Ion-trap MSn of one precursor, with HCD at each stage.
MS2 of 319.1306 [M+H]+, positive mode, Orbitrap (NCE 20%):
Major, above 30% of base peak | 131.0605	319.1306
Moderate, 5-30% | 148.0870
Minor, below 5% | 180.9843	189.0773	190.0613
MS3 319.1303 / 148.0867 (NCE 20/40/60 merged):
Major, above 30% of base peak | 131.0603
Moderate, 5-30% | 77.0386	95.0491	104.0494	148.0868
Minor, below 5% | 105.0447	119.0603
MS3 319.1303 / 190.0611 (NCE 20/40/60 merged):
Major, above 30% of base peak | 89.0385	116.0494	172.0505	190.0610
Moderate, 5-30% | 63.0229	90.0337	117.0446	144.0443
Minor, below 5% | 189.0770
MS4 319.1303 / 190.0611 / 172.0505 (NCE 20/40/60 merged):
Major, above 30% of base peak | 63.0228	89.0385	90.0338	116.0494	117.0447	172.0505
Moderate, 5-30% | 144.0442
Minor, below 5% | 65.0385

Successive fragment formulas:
C17H15N6O+, minus C9H5N3O gives C8H10N3+
formula: C17H14N6O
smiles: O=C(NCc1nc2ccccc2[nH]1)c1cc(-c2ccncc2)n[nH]1
